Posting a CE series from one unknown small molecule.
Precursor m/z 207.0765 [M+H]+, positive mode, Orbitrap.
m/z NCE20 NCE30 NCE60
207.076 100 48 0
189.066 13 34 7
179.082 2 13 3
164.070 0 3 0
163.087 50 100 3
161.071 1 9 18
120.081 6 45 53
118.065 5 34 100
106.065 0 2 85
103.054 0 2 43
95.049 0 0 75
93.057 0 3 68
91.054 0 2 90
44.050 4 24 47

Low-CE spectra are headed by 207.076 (C10H11N2O3+); high-CE spectra are headed by 118.065 (C8H8N+).
1. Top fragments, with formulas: 189.066 C10H9N2O2+, 179.082 C9H11N2O2+, 163.087 C9H11N2O+, 161.071 C9H9N2O+, 120.081 C8H10N+, 118.065 C8H8N+, 106.065 C7H8N+, 103.054 C8H7+
2. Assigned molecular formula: C10H10N2O3
3. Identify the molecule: 4-(2-oxoimidazolidin-1-yl)benzoic acid
4. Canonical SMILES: O=C(O)c1ccc(N2CCNC2=O)cc1
